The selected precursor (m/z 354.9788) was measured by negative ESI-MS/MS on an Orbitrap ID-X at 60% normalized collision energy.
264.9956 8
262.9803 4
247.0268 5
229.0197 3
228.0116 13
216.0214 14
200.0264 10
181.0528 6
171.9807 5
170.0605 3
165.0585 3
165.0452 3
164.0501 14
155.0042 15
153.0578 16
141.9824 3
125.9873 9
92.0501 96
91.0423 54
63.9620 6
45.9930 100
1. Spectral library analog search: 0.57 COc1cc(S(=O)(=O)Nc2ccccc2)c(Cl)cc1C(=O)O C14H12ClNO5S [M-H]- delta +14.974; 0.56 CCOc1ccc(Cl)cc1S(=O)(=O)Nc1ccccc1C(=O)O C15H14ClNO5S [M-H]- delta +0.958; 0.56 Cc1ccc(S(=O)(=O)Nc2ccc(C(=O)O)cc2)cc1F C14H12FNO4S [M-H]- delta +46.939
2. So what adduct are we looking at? [M-H]-
3. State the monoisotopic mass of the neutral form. 355.9870
4. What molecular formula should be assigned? C13H9ClN2O6S
5. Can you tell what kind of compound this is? Benzenoids > Benzene and substituted derivatives > Sulfanilides
6. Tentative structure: O=C(O)c1ccccc1NS(=O)(=O)c1ccc(Cl)c([N+](=O)[O-])c1
